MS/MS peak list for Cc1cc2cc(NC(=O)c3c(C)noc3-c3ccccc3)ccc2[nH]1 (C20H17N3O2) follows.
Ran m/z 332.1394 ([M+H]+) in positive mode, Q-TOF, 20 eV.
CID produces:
-----
105.0343:6,
145.0766:11,
160.0763:67,
173.0717:7,
186.0558:19,
332.1402:100
-----
CCS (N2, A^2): 181.2
